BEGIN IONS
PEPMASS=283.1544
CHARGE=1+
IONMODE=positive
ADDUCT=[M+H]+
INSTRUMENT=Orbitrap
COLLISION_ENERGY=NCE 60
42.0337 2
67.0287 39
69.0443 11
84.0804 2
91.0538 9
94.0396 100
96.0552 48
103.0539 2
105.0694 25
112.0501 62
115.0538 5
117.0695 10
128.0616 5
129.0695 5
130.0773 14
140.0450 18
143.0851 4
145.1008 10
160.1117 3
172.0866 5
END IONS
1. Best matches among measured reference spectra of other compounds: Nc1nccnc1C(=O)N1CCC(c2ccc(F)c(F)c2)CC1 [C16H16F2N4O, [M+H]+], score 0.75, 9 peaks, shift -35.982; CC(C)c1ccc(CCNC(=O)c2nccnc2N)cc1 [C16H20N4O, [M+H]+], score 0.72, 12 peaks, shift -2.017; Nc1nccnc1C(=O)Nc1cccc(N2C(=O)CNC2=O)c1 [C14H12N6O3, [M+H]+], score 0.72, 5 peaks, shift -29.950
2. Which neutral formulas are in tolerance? C11H18F4N4 (+1.3 ppm), C15H22O5 (+1.4 ppm), C16H18N4O (-3.3 ppm), C10H23ClN4O3 (+4.4 ppm); 10 CHNOPSFCl formulas within 5 ppm
3. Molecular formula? C16H18N4O
4. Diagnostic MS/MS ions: 91.0538 = benzyl/tropylium
5. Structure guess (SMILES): Cc1ccccc1C1CCN(C(=O)c2nccnc2N)C1
